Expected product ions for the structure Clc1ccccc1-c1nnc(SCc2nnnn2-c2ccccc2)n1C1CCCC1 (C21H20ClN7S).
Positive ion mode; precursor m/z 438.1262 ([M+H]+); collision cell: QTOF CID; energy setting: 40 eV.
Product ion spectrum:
77.0387 12 C6H5+
104.0497 8
131.0610 100
138.0112 19
163.0333 5 C8H7N2S+
165.0221 17
180.0326 4 C8H7ClN3+
194.9781 2 C8H4ClN2S+
212.0051 26 C8H7ClN3S+
224.0051 18 C9H7ClN3S+
